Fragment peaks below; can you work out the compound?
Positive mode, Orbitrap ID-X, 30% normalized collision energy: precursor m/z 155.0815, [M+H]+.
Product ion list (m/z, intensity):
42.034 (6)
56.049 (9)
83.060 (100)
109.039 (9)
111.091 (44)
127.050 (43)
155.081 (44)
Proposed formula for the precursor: C7H11N2O2+
What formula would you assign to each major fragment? 127.050 C5H7N2O2+; 111.091 C6H11N2+; 109.039 C5H5N2O+; 83.060 C4H7N2+
Neutral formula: C7H10N2O2
Identify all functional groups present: carboxylic acid; pyrazole
Assigned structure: CCn1cc(C(=O)O)c(C)n1
